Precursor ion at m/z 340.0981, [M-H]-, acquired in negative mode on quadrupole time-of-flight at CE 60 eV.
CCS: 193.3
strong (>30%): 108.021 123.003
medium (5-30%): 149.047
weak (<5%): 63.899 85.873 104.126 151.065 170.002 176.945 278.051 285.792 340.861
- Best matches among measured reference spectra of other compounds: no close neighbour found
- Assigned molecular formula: C15H15N7OS
- Can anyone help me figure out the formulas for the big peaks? 149.047 C6H5N4O-
- Molecular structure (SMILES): CCc1nc(NCCc2nnc3c(=O)[nH]ccn23)c2ccsc2n1
